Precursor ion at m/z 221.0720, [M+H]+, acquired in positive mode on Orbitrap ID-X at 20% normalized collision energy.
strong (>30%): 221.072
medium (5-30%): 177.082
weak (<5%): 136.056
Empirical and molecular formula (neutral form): C11H9FN2O2. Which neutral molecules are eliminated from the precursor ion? CO2 (carbon dioxide) to 177.082. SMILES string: Cc1c(C(=O)O)cnn1-c1ccccc1F.
